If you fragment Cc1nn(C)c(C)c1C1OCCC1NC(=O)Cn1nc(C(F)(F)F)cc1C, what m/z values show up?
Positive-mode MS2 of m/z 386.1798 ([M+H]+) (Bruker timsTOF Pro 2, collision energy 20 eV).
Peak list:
major (> 30 %) | 111.0923 [C6H11N2+] 276.0961 [C11H13F3N3O2+] 386.1809 [C17H23F3N5O2+]
moderate (5–30 %) | 178.1348 368.1702 [C17H21F3N5O+]
minor (≤ 5 %) | 179.1188 258.0856 [C11H11F3N3O+]
